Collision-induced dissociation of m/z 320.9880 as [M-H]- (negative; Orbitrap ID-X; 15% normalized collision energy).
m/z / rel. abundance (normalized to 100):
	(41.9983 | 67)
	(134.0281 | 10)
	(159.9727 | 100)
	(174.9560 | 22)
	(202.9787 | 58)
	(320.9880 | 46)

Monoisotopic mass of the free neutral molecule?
321.9946
Molecular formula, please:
C11H12Cl2N2O3S
Key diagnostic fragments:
41.9983 = cyanate
DBE:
6
What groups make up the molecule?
sulfone, urea, benzene ring, aryl chloride
Resolved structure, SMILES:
O=C(Nc1ccc(Cl)c(Cl)c1)NC1CCS(=O)(=O)C1
Assigned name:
1-(3,4-dichlorophenyl)-3-(1,1-dioxidotetrahydrothiophen-3-yl)urea
